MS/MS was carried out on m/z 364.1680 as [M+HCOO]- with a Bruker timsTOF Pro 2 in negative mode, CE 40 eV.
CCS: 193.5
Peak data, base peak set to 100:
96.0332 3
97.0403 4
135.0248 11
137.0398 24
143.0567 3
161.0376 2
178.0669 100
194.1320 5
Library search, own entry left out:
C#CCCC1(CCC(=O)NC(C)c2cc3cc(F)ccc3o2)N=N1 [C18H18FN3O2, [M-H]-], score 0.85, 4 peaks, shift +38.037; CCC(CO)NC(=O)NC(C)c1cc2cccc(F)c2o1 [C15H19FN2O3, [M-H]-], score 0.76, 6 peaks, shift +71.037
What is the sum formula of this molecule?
C17H22FN3O2
Annotated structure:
CC(NC(=O)NC1CCN(C)CC1)c1cc2cc(F)ccc2o1
